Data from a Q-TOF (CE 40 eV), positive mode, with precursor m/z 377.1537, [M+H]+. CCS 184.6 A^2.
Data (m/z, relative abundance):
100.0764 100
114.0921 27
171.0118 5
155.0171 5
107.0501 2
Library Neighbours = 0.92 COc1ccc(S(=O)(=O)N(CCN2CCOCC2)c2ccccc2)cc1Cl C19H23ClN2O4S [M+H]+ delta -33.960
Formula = C19H24N2O4S
Precursor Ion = C19H25N2O4S+
Fragments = 171.0118 C7H7O3S+; 114.0921 C6H12NO+; 100.0764 C5H10NO+
Diagnostic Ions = 100.0764 = methylene-morpholinium
Smiles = COc1ccc(S(=O)(=O)N(CCN2CCOCC2)c2ccccc2)cc1
